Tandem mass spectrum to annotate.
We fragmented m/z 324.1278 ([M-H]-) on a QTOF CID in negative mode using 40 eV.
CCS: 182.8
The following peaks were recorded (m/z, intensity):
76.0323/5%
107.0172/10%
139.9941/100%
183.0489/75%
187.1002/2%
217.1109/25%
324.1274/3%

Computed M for [M-H]-: 324.1278 + 1.0073 = 325.1351
Accurate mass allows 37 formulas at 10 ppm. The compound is C16H23NO4S (+0.9 ppm, 6 rings plus double bonds).
Major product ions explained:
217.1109 C13H15NO2-, loss of C3H7O2S
183.0489 C9H11O2S-, loss of C7H11NO2
139.9941 C6H4O2S-, loss of C10H18NO2
107.0172 C3H7O2S-, loss of C13H15NO2
76.0323 C6H4-, loss of C10H18NO4S
Formula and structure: C16H23NO4S; CC(C)S(=O)(=O)c1ccc(C(=O)NC2COCC2(C)C)cc1
